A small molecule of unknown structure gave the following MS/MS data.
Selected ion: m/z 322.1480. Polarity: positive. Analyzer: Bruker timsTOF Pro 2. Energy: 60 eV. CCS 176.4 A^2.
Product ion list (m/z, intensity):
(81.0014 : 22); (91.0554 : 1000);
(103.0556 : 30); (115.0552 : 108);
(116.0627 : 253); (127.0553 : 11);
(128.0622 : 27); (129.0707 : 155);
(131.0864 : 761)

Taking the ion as [M+H]+, the neutral mass is 322.1480 - 1.0073 = 321.1407 Da.
Elemental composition C17H23NO3S (+2.7 ppm, RDBE 7), picked from 31 formulas within 10 ppm.
Annotated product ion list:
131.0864 C10H11+, loss of C7H13NO3S
129.0707 C10H9+, loss of C7H15NO3S
116.0627 C9H8+, loss of C8H16NO3S
115.0552 C9H7+, loss of C8H17NO3S
91.0554 C7H7+, loss of C10H17NO3S; benzyl/tropylium
Bond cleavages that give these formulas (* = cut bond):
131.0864 *C1CC(C)c2ccccc21
129.0707 *C1CC(C)c2ccccc21
116.0627 *C1CC(*)c2ccccc21
115.0552 *C1CC(*)c2ccccc21
The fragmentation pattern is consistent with CC1CC(NC(=O)CC2(CS(C)(=O)=O)CC2)c2ccccc21, formula C17H23NO3S.
The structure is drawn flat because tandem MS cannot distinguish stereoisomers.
